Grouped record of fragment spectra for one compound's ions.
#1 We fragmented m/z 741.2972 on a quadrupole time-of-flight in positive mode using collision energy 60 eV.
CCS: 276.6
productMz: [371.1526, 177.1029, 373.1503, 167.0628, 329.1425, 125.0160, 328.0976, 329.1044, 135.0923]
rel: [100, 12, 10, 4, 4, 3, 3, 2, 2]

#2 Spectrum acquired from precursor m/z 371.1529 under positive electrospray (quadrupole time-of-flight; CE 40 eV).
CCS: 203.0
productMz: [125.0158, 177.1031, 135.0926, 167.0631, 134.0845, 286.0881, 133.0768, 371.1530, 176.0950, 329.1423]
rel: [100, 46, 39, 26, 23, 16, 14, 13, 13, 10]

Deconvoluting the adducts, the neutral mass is 370.1450 from 741.2972 as [2M+H]+; 370.1456 from 371.1529 as [M+H]+.
- Elemental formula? C21H23ClN2O2
- Assign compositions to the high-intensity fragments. from the [2M+H]+ precursor, 371.1526 C21H24ClN2O2+, 177.1029 C10H13N2O+, 167.0628 C10H12Cl+, 125.0160 C7H6Cl+
- SMILES: CC(=O)N1CCc2cc(NC(=O)C(c3ccc(Cl)cc3)C(C)C)ccc21
